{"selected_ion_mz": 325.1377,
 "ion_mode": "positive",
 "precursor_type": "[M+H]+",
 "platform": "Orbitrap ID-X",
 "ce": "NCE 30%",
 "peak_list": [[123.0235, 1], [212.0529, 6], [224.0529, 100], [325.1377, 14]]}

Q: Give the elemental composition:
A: C19H20N2OS
Q: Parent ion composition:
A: C19H21N2OS+
Q: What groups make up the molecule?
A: amide, benzene ring, thiazole
Q: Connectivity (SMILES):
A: CCCCC(=O)NCc1ccc(-c2nc3ccccc3s2)cc1
